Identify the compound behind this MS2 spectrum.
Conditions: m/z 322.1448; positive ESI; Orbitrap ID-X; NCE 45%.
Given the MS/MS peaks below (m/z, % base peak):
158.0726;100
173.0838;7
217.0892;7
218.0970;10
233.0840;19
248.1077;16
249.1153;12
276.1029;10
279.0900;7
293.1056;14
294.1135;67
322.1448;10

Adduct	[M+H]+
Neutral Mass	321.1365
Precursor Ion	C20H20NO3+
Fragments	294.1135 C18H16NO3+; 233.0840 C16H11NO+; 158.0726 C11H10O+
Neutral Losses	C2H4 (ethylene) to 294.1135
Formula	C20H19NO3
Rdbe	12
Groups	ester, methoxy, aniline nitrogen, benzene ring
Name	CDC25B-IN-1
Smiles	CCOC(=O)c1cccc(Nc2cc(OC)cc3ccccc23)c1
